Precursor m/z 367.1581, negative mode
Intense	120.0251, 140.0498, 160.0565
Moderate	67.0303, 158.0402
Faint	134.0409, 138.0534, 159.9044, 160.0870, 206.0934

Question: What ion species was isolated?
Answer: [M-H]-
Question: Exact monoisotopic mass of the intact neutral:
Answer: 368.1649
Question: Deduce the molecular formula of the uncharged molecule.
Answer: C20H21FN4O2
Question: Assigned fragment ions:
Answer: 206.0934 C10H12N3O2-; 160.0565 C10H7FN-; 158.0402 C10H5FN-; 140.0498 C10H6N-; 120.0251 C7H3FN-; 67.0303 C3H3N2-
Question: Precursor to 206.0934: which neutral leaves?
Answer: C10H8FN
Question: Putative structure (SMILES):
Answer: N#Cc1cc(F)cc(C2(C(=O)NC3CC(Cn4ccnc4)CC3O)CC2)c1
Question: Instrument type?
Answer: Bruker timsTOF Pro 2
Question: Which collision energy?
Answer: 40 eV
Question: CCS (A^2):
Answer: 193.6
